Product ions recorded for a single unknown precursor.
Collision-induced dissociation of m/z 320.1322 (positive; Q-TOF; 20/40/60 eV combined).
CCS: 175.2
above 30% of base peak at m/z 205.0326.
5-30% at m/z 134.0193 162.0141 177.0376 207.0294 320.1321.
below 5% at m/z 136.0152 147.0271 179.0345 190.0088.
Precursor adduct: [M+H]+. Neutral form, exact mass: 319.1242. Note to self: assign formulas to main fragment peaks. 205.0326 C11H9O2S+; 177.0376 C10H9OS+; 162.0141 C9H6OS+; 134.0193 C8H6S+. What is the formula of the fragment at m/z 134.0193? C8H6S+. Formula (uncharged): C17H21NO3S. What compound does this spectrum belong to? 1-(5-methoxy-3-methyl-1-benzothiophene-2-carbonyl)-3-(methoxymethyl)pyrrolidine. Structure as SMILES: COCC1CCN(C(=O)c2sc3ccc(OC)cc3c2C)C1.
